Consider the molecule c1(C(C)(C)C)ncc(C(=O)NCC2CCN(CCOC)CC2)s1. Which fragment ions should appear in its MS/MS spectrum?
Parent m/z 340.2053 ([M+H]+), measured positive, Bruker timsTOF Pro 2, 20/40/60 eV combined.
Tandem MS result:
large:
340.2059 168.0483
medium:
156.1387 140.0533 83.9905 308.1785 124.1126
small:
98.0969 142.0684 265.1375 170.0458 154.1231
